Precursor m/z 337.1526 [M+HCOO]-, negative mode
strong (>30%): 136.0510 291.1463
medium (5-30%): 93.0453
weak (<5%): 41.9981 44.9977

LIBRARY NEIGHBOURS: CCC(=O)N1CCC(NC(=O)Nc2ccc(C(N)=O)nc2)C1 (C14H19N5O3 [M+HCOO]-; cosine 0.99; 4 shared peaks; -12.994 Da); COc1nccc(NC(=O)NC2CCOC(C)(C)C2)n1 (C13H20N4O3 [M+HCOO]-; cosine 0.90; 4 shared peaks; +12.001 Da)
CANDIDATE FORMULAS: C11H21FN4O4 (-1.0 ppm), C12H25N2O4P (-2.7 ppm), C14H20N4O3 (+2.9 ppm), C14H28O2S2 (+4.5 ppm); 6 CHNOPSFCl formulas within 5 ppm
FORMULA: C14H20N4O3
FRAGMENTS: 291.1463 C14H19N4O3-; 136.0510 C6H6N3O-; 93.0453 C5H5N2-; 41.9981 CNO-
NAME: 5-{[(2,2-dimethyloxan-4-yl)carbamoyl]amino}pyridine-2-carboxamide
SMILES: CC1(C)CC(NC(=O)Nc2ccc(C(N)=O)nc2)CCO1
INSTRUMENT: Orbitrap ID-X
COLLISION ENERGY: merged NCE 15/20/60
